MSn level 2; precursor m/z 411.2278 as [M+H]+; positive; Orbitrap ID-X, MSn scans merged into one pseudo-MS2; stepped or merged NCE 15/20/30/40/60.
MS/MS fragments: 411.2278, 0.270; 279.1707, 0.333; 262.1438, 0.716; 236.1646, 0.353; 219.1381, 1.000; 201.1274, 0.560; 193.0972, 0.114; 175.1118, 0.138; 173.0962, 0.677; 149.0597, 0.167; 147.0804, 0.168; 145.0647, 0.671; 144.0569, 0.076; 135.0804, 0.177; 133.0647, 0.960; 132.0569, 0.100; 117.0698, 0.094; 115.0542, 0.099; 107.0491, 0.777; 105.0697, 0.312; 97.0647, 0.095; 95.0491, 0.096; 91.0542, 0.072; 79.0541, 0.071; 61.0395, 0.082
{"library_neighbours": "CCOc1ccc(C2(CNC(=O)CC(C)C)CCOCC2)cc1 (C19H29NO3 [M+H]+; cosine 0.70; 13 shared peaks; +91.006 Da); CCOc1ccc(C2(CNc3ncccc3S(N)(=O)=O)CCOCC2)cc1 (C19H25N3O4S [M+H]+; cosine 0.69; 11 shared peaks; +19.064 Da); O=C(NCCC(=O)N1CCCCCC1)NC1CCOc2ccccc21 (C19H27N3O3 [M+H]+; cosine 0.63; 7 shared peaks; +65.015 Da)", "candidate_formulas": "C24H30N2O4 (-0.1 ppm), C21H34ClF3O2 (+1.4 ppm), C12H30F4N8OS (+1.4 ppm), C18H31N6O3P (+2.4 ppm); 39 CHNOPSFCl formulas within 5 ppm", "formula": "C24H30N2O4", "fragments": "219.1381 C14H19O2+; 133.0647 C9H9O+; 107.0491 C7H7O+", "smiles": "CCOc1ccc(C2(CNC(=O)NC3CCc4c(O)cccc43)CCOCC2)cc1"}
